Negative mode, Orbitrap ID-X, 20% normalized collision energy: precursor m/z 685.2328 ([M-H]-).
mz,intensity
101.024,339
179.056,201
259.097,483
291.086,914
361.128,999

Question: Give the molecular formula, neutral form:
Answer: C31H42O17
Question: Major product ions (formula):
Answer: 361.128 C19H21O7-; 291.086 C15H15O6-; 259.097 C15H15O4-
Question: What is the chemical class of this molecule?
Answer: Terpene glycosides
Question: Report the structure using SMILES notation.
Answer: CC=C1C(OC2OC(COC3OC(CO)C(O)C(O)C3O)C(O)C(O)C2O)OC=C(C(=O)OC)C1CC(=O)OCCc1ccc(O)cc1
Question: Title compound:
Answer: Excelside b
